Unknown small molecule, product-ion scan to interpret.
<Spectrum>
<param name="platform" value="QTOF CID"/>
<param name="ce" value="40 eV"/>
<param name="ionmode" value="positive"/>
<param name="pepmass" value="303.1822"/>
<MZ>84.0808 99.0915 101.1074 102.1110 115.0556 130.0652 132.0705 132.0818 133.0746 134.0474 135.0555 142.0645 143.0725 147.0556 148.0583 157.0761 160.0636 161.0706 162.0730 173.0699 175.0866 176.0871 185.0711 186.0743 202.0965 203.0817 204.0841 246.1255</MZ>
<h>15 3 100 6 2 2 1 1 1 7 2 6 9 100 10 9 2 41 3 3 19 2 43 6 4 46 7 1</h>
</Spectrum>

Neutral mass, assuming [M+H]+: 303.1822 - 1.0073 = 302.1749 Da.
16 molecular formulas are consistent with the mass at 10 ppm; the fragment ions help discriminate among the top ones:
C16H22N4O2 +2.1 ppm, 91%
C11H23ClN8 +5.0 ppm, 84%
C9H19FN10O +7.2 ppm, 51%
Note: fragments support C16H22N4O2 best. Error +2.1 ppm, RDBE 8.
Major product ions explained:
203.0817 C11H11N2O2+, loss of C5H12N2
185.0711 C11H9N2O+, loss of C5H14N2O
175.0866 C10H11N2O+, loss of C6H12N2O
161.0706 C9H9N2O+, loss of C7H14N2O
157.0761 C10H9N2+, loss of C6H14N2O2
147.0556 C8H7N2O+, loss of C8H16N2O
134.0474 C7H6N2O+, loss of C9H17N2O
101.1074 C5H13N2+, loss of C11H10N2O2
84.0808 C5H10N+, loss of C11H13N3O2
Compound: C(CCc1ccc2[nH]c(=O)[nH]c2c1)C(=O)N1CCNCC1C; Formula: C16H22N4O2
